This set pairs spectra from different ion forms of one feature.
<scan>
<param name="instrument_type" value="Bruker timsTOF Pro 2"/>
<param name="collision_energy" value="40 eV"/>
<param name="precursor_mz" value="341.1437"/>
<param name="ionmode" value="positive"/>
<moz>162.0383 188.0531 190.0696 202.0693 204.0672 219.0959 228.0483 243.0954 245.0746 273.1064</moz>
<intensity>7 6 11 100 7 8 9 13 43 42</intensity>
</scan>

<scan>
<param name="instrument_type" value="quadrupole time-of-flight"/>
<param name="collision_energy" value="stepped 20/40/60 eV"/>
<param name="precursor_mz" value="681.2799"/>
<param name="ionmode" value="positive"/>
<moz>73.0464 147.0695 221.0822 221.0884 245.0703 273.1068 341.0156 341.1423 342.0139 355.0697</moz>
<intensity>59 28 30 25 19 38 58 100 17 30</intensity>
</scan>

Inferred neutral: 340.1364 from 341.1437 as [M+H]+, 340.1363 from 681.2799 as [2M+H]+
1. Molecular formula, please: C18H20N4OS
2. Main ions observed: from the [2M+H]+ precursor, 341.1423 C18H21N4OS+, 273.1068 C15H17N2OS+
3. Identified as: 1-[3-(1,3-benzothiazol-2-yl)piperidin-1-yl]-3-(1H-imidazol-1-yl)propan-1-one
4. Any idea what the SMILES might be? O=C(CCn1ccnc1)N1CCCC(c2nc3ccccc3s2)C1
